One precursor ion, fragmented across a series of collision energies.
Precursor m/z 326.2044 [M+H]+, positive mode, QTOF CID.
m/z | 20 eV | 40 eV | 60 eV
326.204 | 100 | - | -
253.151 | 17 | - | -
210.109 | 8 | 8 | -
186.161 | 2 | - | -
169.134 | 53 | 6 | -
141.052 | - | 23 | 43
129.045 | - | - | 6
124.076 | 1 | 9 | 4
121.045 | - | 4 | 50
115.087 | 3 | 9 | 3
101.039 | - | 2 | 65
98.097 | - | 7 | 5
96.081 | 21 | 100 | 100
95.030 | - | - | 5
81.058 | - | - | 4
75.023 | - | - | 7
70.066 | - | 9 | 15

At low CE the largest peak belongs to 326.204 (C17H26F2N3O+); by high CE, 96.081 (C6H10N+) is largest.
Question: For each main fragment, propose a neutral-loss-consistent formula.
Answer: 253.151 C14H19F2N2+, 169.134 C9H17N2O+, 141.052 C8H7F2+, 101.039 C8H5+, 96.081 C6H10N+, 70.066 C4H8N+
Question: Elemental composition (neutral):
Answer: C17H25F2N3O
Question: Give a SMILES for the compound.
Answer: c1c(F)cc(F)cc1C(C)NC1CCN(CC(=O)N(C)C)CC1
